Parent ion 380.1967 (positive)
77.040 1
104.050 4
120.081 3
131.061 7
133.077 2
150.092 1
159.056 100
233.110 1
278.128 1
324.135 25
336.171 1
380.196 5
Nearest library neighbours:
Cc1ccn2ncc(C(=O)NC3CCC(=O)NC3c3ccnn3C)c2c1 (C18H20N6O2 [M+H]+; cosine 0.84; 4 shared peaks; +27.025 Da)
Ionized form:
[M+H]+
Exact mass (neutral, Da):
379.1896
Molecular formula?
C22H25N3O3
Hallmark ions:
120.081 = phenylalanine immonium
Candidate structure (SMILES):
Cc1ccn2ncc(C(=O)NC(Cc3ccccc3)C(=O)OC(C)(C)C)c2c1
Molecule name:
tert-butyl (2S)-2-({5-methylpyrazolo[1,5-a]pyridin-3-yl}formamido)-3-phenylpropanoate
Instrument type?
Bruker timsTOF Pro 2
Which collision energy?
stepped 20/40/60 eV
CCS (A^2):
283.3
